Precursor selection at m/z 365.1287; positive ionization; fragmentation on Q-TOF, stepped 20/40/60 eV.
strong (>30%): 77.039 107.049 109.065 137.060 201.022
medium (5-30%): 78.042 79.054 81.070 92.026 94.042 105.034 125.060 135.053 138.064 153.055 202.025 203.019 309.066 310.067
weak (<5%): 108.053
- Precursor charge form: [M+H]+
- What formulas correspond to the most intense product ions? 309.066 C12H13N4O4S+; 201.022 C8H9O4S+; 137.060 C8H9O2+; 109.065 C7H9O+; 107.049 C7H7O+; 94.042 C4H4N3+; 92.026 C4H2N3+; 77.039 C6H5+
- Which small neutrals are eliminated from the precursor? C4H8 (butene) to 309.066
- Which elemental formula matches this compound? C16H20N4O4S
- Substructures: methoxy, aniline nitrogen, nitrile, sulfonamide, benzene ring, pyrazole
- Resolved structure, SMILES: COc1ccc(OC)c(S(=O)(=O)Nc2nn(C(C)(C)C)cc2C#N)c1
- Identify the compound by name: N-(1-tert-butyl-4-cyano-1H-pyrazol-3-yl)-2,5-dimethoxybenzene-1-sulfonamide
